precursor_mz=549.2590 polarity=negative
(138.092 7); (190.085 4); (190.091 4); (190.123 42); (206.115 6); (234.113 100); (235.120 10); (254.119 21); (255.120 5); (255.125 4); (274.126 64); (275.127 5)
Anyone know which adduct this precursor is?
[2M-H]-
What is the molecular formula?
C13H19F2NO3
Assign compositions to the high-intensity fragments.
274.126 C13H18F2NO3-; 254.119 C13H17FNO3-; 234.113 C13H16NO3-; 190.123 C12H16NO-; 138.092 C8H12NO-
Q: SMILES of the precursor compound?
CC1C(C(=O)N2CCCC(CCC(=O)O)C2)C1(F)F
Which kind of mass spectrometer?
Bruker timsTOF Pro 2
Energy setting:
40 eV
CCS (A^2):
232.5
